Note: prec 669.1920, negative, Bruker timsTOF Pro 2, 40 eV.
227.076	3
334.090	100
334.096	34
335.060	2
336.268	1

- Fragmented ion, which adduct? [2M-H]-
- Formula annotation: C17H18FNO3S
